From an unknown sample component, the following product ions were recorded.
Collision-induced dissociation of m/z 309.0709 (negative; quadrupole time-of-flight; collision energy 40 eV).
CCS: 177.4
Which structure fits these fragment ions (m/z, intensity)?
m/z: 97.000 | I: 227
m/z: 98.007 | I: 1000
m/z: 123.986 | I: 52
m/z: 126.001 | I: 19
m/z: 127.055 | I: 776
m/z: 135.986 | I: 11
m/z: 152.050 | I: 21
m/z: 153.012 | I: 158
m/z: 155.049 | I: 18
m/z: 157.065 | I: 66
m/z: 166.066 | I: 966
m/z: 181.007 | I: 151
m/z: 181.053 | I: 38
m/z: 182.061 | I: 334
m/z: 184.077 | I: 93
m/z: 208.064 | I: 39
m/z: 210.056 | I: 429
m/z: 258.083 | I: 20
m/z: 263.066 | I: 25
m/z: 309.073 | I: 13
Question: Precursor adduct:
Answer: [M-H]-
Question: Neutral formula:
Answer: C17H14N2O2S
Question: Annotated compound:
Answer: 2-[(naphthalen-2-yl)formamido]-N-(thiophen-3-yl)acetamide
Question: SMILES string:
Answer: s1ccc(NC(=O)CNC(=O)c2ccc3ccccc3c2)c1
